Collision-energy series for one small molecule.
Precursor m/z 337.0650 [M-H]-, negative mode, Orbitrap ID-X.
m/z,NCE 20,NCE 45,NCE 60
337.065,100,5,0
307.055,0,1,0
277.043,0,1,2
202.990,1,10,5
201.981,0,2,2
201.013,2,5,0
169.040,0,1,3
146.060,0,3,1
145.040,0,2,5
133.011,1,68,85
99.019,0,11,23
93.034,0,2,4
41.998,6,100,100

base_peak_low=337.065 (C18H13N2O3S-); base_peak_high=41.998 (CNO-)
Empirical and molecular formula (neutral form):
C18H14N2O3S
What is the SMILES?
c1(-c2ccccc2)nc(NC(=O)OC)sc1C(=O)c1ccccc1
